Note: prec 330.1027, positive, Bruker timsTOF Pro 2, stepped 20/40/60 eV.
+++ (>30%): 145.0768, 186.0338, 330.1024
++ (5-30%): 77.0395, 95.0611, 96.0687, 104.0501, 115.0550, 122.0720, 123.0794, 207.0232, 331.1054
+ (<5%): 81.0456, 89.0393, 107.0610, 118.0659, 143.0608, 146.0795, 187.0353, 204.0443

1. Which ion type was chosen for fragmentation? [M+H]+
2. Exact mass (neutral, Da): 329.0946
3. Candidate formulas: C15H15N5O2S (+2.4 ppm), C22H16ClN (-5.2 ppm), C17H13F2N3O2 (-6.6 ppm); 65 CHNOPSFCl formulas within 10 ppm
4. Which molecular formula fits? C15H15N5O2S
5. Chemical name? N-(4,6-dimethylpyrimidin-2-yl)-1-phenyl-1H-pyrazole-4-sulfonamide
6. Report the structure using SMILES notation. Cc1cc(C)nc(NS(=O)(=O)c2cnn(-c3ccccc3)c2)n1
